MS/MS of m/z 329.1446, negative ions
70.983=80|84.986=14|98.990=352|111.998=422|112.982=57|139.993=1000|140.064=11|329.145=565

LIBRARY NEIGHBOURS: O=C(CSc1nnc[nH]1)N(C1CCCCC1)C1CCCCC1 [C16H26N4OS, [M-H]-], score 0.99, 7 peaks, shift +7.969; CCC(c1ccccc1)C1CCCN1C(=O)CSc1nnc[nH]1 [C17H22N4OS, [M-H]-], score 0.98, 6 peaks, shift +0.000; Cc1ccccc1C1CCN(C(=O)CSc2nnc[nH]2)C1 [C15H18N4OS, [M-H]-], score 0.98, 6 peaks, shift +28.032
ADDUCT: [M-H]-
FORMULA: C17H22N4OS
SMILES: Cc1ccc(CC2CCCN(C(=O)CSc3nnc[nH]3)C2)cc1
INSTRUMENT: Bruker timsTOF Pro 2
COLLISION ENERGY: stepped 20/40/60 eV
CCS: 180.2
